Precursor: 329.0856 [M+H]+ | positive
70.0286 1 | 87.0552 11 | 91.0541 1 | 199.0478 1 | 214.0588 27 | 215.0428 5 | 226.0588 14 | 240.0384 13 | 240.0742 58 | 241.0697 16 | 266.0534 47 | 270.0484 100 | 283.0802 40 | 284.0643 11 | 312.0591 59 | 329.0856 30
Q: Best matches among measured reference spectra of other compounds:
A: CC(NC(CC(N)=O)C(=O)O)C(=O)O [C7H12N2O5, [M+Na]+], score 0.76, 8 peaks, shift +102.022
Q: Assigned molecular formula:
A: C13H11F3N4O3
Q: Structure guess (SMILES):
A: NC(=O)CC(Nc1nc(C(F)(F)F)nc2ccccc12)C(=O)O
Q: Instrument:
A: Orbitrap ID-X
Q: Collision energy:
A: 30% (normalized)
